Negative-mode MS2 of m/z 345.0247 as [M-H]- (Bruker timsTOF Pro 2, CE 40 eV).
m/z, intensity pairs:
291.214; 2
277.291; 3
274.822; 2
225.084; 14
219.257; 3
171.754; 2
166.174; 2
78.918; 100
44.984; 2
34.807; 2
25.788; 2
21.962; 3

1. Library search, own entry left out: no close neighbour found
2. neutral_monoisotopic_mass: 346.0317
3. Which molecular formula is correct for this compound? C16H15BrN2O2
4. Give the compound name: 2-(3-bromophenyl)-2-[(2-methylphenyl)formamido]acetamide
5. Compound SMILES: Cc1ccccc1C(=O)NC(C(N)=O)c1cccc(Br)c1
